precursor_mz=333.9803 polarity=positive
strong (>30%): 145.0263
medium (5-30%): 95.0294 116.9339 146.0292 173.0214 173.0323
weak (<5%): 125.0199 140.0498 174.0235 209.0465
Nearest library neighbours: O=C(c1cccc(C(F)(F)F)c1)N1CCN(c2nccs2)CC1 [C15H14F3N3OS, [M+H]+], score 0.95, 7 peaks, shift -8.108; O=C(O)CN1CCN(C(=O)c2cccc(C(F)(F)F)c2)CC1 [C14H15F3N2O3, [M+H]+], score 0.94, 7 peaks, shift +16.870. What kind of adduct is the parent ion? [M+H]+. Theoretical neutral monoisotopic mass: 332.9725. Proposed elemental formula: C11H7BrF3N3O. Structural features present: amide; benzene ring; pyrazole; trifluoromethyl; aryl bromide. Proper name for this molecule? N-(4-bromo-1H-pyrazol-3-yl)-3-(trifluoromethyl)benzamide. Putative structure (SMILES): O=C(Nc1n[nH]cc1Br)c1cccc(C(F)(F)F)c1. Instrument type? Bruker timsTOF Pro 2. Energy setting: 60 eV. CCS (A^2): 162.1.
